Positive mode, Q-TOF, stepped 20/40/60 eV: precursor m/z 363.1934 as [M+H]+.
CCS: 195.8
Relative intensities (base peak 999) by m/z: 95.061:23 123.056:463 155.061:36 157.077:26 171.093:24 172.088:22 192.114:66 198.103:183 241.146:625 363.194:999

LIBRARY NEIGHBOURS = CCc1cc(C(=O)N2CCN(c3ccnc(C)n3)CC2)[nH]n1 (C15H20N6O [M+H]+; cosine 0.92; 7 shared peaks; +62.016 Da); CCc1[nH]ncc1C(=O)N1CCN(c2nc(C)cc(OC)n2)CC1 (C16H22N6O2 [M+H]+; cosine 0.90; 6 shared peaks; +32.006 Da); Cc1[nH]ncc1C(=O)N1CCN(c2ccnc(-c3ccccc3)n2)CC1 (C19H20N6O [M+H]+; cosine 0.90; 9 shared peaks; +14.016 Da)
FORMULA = C20H22N6O
FRAGMENTS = 241.146 C14H17N4+; 198.103 C12H12N3+; 192.114 C10H14N3O+; 155.061 C10H7N2+; 123.056 C6H7N2O+
RDBE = 13
GROUPS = amide; benzene ring; piperazine; pyrazole; pyrimidine
SMILES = Cc1[nH]nc(C(=O)N2CCN(c3ccnc(-c4ccccc4)n3)CC2)c1C
